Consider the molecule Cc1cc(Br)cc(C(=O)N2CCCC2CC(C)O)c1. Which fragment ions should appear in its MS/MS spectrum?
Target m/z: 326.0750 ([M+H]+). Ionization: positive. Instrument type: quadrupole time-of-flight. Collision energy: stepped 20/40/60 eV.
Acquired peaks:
strong (>30%): 168.9652 [C7H6Br+] 196.9600 [C8H6BrO+] 308.0648 [C15H19BrNO+]
medium (5-30%): 89.0392 [C7H5+] 90.0470 [C7H6+] 266.0176 [C12H13BrNO+] 326.0753 [C15H21BrNO2+]
weak (<5%): 95.0862 [C7H11+]
Ion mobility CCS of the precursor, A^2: 241.3
